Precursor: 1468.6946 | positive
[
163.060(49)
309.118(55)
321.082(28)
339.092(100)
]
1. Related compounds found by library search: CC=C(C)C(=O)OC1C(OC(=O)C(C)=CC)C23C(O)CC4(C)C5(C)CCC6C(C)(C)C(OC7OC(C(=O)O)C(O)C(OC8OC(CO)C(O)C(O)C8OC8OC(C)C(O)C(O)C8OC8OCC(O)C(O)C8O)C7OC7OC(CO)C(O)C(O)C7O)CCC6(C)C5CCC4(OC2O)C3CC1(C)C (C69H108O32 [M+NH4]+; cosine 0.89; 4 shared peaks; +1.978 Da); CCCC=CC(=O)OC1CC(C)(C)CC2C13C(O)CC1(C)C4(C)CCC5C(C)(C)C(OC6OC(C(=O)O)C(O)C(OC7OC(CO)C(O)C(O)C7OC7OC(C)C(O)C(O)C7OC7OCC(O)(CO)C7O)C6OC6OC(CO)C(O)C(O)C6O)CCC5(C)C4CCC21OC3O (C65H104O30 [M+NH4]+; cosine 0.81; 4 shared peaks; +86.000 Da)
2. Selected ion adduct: [M+NH4]+
3. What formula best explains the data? C68H106O33
4. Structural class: Terpene glycosides
5. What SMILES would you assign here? CC=C(C)C(=O)OC1C(OC(C)=O)C23C(O)OC4(CCC5C6(C)CCC(OC7OC(C(=O)O)C(O)C(OC8OC(CO)C(O)C(O)C8OC8OC(C)C(O)C(O)C8OC8OCC(O)C(O)C8O)C7OC7OC(CO)C(O)C(O)C7O)C(C)(C)C6CCC5(C)C4(C)CC2OC(C)=O)C3CC1(C)C
6. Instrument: Orbitrap ID-X
7. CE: 15% (normalized)
